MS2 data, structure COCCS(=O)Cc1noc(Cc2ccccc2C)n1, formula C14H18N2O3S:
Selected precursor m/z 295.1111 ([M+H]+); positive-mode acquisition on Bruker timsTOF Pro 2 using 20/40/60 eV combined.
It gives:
<peaks>
77.0386: 9 (C6H5+)
79.0542: 8 (C6H7+)
103.0545: 13 (C8H7+)
105.0702: 100 (C8H9+)
132.0704: 4
188.0954: 44 (C11H12N2O+)
263.0851: 3 (C13H15N2O2S+)
295.1118: 12 (C14H19N2O3S+)
</peaks>
